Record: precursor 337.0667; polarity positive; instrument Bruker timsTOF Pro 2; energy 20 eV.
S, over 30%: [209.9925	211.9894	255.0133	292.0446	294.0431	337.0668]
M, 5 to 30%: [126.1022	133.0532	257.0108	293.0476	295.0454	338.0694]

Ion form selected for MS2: [M+H]+. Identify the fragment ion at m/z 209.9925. C9H9BrN+. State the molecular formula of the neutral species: C14H17BrN4O. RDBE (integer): 8. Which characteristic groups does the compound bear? amide, secondary amine, benzene ring, pyrazole, aryl bromide. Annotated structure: O=C(N)C(NCCn1cc(C)cn1)c1ccc(Br)cc1.
